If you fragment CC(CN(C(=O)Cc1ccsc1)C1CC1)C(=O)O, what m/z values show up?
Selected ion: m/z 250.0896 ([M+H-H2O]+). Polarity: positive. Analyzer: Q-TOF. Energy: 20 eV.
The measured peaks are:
- INTENSE [>30%]: 126.092,70.065,250.091,97.011
- MODERATE [5-30%]: 194.064,69.034,125.006,98.097
- FAINT [<5%]: 222.091,164.055
